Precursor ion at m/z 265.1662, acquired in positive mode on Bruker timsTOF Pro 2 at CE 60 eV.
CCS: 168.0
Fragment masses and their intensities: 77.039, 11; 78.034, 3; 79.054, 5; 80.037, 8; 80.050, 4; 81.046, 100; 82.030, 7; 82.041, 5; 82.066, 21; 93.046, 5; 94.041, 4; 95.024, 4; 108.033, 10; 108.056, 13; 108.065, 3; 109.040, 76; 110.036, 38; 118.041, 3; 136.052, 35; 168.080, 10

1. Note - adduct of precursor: [M+H]+
2. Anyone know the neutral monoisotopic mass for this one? 264.1586
3. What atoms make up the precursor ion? C13H21N4O2+
4. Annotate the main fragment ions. 136.052 C6H6N3O+, 110.036 C4H4N3O+, 109.040 C5H5N2O+, 108.056 C5H6N3+, 108.033 C5H4N2O+, 82.066 C5H8N+, 81.046 C4H5N2+, 77.039 C6H5+
5. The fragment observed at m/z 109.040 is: C5H5N2O+
6. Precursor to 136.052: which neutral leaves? C7H15NO
7. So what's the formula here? C13H20N4O2
8. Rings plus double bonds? 6
9. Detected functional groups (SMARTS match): methoxy, urea, pyrazole
10. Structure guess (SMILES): COCCn1cc(NC(=O)N2CC=C(C)CC2)cn1
11. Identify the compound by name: N-[1-(2-methoxyethyl)-1H-pyrazol-4-yl]-4-methyl-1,2,3,6-tetrahydropyridine-1-carboxamide
